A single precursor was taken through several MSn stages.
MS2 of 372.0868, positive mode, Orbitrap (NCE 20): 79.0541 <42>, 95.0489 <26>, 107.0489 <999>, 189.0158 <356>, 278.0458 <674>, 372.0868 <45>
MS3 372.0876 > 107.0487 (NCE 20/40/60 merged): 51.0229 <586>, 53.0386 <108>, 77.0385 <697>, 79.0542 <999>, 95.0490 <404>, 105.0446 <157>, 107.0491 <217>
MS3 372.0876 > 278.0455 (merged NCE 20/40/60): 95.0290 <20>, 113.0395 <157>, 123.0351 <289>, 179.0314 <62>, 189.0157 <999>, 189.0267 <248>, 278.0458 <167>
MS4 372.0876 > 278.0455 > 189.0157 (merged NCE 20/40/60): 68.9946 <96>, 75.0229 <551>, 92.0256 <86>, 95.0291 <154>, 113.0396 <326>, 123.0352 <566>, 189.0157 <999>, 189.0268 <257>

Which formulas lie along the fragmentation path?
C17H17F3NO3S+ -(C10H10F3NO2S)-> C7H7O+
C17H17F3NO3S+ -(C6H6O)-> C11H11F3NO2S+ -(C3H7NS)-> C8H4F3O2+
- Give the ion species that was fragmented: [M+H]+
- Which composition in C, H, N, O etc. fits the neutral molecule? C17H16F3NO3S
- Annotated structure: O=C(c1cccc(OC(F)(F)F)c1)N1CCSC(c2ccco2)CC1
